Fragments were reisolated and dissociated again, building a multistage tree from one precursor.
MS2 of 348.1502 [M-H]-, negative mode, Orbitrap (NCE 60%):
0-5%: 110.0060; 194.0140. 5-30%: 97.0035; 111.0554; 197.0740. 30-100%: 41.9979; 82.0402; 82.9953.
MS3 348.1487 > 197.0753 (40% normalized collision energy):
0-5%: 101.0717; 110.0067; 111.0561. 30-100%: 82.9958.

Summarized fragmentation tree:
C16H22N5O2S- -(C7H9N3O)-> C9H13N2OS-
- Molecular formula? C16H23N5O2S
- SMILES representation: CCCn1nccc1NC(=O)NC(CC)C(=O)NCc1cccs1
